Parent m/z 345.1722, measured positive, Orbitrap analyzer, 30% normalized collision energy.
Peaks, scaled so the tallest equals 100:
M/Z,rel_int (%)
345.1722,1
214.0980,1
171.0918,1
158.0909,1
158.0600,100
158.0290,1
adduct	[M+H]+
formula	C21H20N4O
smiles	Cn1cc(C(=O)N2CCCC2c2nc3ccccc3[nH]2)c2ccccc21
